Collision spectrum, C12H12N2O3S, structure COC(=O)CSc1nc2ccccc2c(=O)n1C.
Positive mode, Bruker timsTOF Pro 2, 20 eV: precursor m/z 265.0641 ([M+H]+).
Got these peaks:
strong (>30%): 233.038 [C11H9N2O2S+] 265.065 [C12H13N2O3S+]
medium (5-30%): 132.045 159.056 [C9H7N2O+] 205.043 [C10H9N2OS+]
